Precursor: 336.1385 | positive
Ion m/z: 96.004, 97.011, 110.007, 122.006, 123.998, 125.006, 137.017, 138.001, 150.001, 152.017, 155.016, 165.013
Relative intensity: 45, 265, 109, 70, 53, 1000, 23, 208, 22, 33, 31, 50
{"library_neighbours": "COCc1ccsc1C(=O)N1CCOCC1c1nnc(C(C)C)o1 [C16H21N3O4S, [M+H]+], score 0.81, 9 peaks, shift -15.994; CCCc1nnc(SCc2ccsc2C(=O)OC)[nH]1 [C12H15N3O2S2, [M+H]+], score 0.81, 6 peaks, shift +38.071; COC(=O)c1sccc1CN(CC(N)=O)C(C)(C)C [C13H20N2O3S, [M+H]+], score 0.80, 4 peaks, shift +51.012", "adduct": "[M+H]+", "formula": "C16H21N3O3S", "fragments": "138.001 C6H4NOS+; 125.006 C6H5OS+; 97.011 C5H5S+", "smiles": "COCc1ccsc1C(=O)N1CCCC1c1noc(C(C)C)n1", "instrument": "Bruker timsTOF Pro 2", "collision_energy": "60 eV", "ccs": "176.7"}
